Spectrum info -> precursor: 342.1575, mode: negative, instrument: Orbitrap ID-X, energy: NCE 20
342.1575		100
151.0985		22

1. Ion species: [M-H]-
2. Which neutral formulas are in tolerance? C17H21N5O3 (+1.0 ppm), C12H24F3N5OS (-1.7 ppm), C14H22FN5O4 (-2.3 ppm), C11H22N9O2P (+4.0 ppm), C16H25NO7 (+4.9 ppm); 22 CHNOPSFCl formulas within 5 ppm
3. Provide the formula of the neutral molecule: C17H21N5O3
4. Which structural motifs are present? amide; benzene ring; pyrimidine
5. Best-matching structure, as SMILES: CCNc1cc(NCCNC(=O)c2ccc3c(c2)OCO3)nc(C)n1
